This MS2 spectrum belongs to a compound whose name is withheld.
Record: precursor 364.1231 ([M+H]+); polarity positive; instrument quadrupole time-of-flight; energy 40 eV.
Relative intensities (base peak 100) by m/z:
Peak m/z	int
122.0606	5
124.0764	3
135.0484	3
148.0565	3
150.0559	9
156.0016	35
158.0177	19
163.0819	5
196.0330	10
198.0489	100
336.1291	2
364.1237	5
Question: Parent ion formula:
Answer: C18H20ClFN3O2+
Question: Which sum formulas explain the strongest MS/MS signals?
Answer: 198.0489 C10H10ClFN+; 196.0330 C10H8ClFN+; 158.0177 C7H6ClFN+; 156.0016 C7H4ClFN+; 150.0559 C8H8NO2+
Question: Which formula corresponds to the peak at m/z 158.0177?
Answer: C7H6ClFN+
Question: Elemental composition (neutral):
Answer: C18H19ClFN3O2
Question: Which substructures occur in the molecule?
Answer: amide, aniline nitrogen, benzene ring, pyrrolidine, aryl fluoride, aryl chloride
Question: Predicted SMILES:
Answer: O=C(NC1CCN(c2ccc(Cl)cc2F)C1)c1onc2c1CCCC2
Question: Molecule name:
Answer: N-[1-(4-chloro-2-fluorophenyl)pyrrolidin-3-yl]-4,5,6,7-tetrahydro-2,1-benzoxazole-3-carboxamide
